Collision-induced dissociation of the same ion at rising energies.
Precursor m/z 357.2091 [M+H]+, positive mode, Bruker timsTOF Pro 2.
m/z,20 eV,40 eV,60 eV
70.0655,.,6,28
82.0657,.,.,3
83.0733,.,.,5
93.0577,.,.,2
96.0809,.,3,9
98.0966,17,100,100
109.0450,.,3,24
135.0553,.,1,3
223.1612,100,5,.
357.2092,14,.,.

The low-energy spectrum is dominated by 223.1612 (C13H20FN2+), the high-energy spectrum by 98.0966 (C6H12N+).
Q: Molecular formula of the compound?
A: C20H25FN4O
Q: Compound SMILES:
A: CN1CCC(N(Cc2ccccc2F)C(=O)NCc2ccncc2)CC1
Q: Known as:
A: 3-[(2-fluorophenyl)methyl]-3-(1-methylpiperidin-4-yl)-1-[(pyridin-4-yl)methyl]urea
